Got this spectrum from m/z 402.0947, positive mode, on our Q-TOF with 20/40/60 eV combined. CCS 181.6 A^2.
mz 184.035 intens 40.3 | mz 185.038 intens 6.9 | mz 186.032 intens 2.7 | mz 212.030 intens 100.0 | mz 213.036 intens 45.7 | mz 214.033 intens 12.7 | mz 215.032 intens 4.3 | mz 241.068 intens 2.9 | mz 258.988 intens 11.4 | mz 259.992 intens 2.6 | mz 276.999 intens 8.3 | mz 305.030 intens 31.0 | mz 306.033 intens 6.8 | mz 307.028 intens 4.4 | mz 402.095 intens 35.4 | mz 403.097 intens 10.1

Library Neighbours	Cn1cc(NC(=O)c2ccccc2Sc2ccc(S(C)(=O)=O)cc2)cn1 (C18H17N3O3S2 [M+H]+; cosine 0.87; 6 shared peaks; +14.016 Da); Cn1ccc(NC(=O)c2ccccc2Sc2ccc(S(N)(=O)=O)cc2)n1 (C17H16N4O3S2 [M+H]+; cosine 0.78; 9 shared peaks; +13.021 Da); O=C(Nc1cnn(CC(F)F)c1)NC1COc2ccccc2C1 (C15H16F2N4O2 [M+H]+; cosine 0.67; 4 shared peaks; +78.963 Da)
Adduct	[M+H]+
Formula	C19H19N3O3S2
Smiles	CCS(=O)(=O)c1ccc(Sc2ccccc2C(=O)Nc2cnn(C)c2)cc1
